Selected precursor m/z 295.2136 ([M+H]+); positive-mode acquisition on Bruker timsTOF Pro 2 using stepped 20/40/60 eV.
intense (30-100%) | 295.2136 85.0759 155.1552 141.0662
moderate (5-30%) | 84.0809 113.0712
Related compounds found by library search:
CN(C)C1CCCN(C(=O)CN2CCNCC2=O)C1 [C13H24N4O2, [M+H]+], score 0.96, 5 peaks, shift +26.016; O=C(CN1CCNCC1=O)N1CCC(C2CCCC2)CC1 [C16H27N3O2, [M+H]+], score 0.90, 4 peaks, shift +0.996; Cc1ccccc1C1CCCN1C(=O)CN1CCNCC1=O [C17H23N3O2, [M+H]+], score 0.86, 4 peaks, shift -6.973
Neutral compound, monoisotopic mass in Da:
294.2056
Suggest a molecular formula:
C15H26N4O2
Identify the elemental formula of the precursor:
C15H27N4O2+
Product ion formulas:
155.1552 C9H19N2+, 141.0662 C6H9N2O2+, 85.0759 C4H9N2+
Connectivity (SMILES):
O=C1CNCCN1CC(=O)N1CCC(CN2CCCC2)C1
Exam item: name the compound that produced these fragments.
1-(2-oxo-2-{3-[(pyrrolidin-1-yl)methyl]pyrrolidin-1-yl}ethyl)piperazin-2-one
